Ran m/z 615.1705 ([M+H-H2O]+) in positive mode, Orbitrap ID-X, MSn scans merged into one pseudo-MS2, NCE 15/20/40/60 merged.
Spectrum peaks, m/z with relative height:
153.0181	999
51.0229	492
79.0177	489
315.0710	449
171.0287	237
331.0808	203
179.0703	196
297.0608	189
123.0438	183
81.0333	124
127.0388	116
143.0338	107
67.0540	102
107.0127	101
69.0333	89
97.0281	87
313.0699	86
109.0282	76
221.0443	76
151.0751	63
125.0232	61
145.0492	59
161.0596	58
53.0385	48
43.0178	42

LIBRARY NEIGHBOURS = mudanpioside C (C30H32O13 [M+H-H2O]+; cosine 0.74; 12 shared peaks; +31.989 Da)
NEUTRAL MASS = 632.1741
FORMULA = C30H32O15
FRAGMENTS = 331.0808 C17H15O7+, 315.0710 C13H15O9+, 297.0608 C13H13O8+, 179.0703 C10H11O3+, 171.0287 C7H7O5+, 153.0181 C7H5O4+, 79.0177 C5H3O+, 51.0229 C4H3+
NP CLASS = Terpenoids; Monoterpenoids
SMILES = CC12CC3(O)OC(O1)C1(COC(=O)c4ccccc4)C3CC21OC1OC(COC(=O)c2cc(O)c(O)c(O)c2)C(O)C(O)C1O
NAME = galloylpaeoniflorin
